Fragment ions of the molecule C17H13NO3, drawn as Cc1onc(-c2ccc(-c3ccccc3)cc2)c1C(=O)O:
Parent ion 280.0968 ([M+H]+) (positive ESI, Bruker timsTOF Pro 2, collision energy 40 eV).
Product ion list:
m/z,int,Ion
141.0718,0.030,
151.0547,0.060,C12H7+
152.0628,0.782,C12H8+
153.0701,0.782,C12H9+
154.0775,0.253,C12H10+
165.0707,0.519,
167.0860,0.125,
168.0822,0.027,
170.0972,0.062,
177.0585,0.059,
181.0659,0.104,
190.0658,0.037,C14H8N+
191.0737,0.057,C14H9N+
192.0814,1.000,C14H10N+
194.0980,0.032,C14H12N+
220.0762,0.396,C15H10NO+
Ion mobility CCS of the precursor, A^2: 167.5
